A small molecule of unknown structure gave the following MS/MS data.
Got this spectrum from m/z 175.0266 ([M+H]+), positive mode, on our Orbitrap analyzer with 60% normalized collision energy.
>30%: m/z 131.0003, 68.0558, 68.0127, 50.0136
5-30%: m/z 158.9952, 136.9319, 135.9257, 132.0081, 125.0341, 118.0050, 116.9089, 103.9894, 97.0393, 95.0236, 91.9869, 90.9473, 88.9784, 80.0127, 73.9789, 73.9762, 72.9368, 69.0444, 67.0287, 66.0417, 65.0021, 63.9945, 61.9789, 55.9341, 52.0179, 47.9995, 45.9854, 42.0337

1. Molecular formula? C6H7ClN2O2
2. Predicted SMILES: COc1cc(Cl)nnc1OC
3. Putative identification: 6-CHLORO-3,4-DIMETHOXYPYRIDAZINE
